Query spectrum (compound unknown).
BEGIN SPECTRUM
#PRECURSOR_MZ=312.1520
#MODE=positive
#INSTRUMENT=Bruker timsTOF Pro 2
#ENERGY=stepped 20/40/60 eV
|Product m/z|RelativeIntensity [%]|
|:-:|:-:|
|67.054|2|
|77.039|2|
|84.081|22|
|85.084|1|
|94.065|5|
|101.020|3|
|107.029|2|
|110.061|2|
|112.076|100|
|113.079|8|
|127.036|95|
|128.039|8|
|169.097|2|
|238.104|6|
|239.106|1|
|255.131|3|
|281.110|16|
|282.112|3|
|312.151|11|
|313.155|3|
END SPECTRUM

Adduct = [M+H]+
Formula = C15H19F2N3O2
Name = N4-[(2,4-difluorophenyl)methyl]-N1-methylpiperidine-1,4-dicarboxamide
Smiles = CNC(=O)N1CCC(C(=O)NCc2ccc(F)cc2F)CC1
